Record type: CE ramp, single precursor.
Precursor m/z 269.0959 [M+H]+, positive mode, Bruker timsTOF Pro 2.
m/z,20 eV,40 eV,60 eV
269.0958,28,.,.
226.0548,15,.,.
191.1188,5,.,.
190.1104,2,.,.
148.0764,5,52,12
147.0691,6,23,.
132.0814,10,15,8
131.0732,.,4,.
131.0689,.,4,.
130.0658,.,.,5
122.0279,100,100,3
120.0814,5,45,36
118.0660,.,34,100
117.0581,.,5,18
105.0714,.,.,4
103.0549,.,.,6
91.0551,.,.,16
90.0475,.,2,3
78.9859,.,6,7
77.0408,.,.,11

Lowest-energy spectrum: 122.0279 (C3H8NO2S+) on top. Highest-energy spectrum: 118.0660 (C8H8N+) on top.
1. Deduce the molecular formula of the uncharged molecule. C12H16N2O3S
2. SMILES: CN(CC(=O)N1CCc2ccccc21)S(C)(=O)=O
3. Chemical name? N-[2-(2,3-dihydro-1H-indol-1-yl)-2-oxoethyl]-N-methylmethanesulfonamide
